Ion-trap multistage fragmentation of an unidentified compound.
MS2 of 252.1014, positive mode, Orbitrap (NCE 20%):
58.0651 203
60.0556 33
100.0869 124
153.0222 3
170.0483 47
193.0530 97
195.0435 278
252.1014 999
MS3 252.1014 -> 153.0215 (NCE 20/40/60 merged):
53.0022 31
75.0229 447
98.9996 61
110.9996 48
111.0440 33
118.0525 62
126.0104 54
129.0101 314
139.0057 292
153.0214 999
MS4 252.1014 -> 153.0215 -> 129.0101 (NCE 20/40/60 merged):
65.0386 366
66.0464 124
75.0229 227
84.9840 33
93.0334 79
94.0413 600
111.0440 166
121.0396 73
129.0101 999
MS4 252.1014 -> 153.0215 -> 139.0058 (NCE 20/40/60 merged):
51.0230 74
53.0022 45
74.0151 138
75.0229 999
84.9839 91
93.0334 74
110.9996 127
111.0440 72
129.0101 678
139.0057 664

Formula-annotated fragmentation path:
C11H15ClN5+ -(C4H9N3)-> C7H6ClN2+ -(CH2)-> C6H4ClN2+
The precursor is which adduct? [M+H]+. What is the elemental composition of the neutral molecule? C11H14ClN5. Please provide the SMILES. CC1(C)N=C(N)N=C(N)N1c1ccc(Cl)cc1. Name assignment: Cycloguanil.
